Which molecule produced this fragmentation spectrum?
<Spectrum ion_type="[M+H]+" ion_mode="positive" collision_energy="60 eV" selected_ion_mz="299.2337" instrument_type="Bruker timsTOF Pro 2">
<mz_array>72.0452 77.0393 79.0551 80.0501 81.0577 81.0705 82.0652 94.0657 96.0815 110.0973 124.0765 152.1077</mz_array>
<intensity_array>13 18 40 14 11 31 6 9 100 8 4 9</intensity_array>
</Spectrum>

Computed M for [M+H]+: 299.2337 - 1.0073 = 298.2264
Of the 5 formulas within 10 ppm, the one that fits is C16H30N2O3 (+2.6 ppm, RDBE 3).
Fragment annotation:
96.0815 C6H10N+, loss of C10H21NO3
81.0705 C6H9+, loss of C10H22N2O3
81.0577 C5H7N+, loss of C11H24NO3
80.0501 C5H6N+, loss of C11H25NO3
79.0551 C6H7+, loss of C10H24N2O3
77.0393 C6H5+, loss of C10H26N2O3
72.0452 C3H6NO+, loss of C13H25NO2
Putative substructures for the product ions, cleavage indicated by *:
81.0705 *CC1(C*)CCC1
79.0551 *CC1(C*)CCC1
72.0452 *C(=O)N(C)C
Identified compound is 2-(3-hydroxy-1-{[1-(methoxymethyl)cyclobutyl]methyl}piperidin-3-yl)-N,N-dimethylacetamide; C16H30N2O3; O(C)CC1(CN2CCCC(O)(CC(=O)N(C)C)C2)CCC1
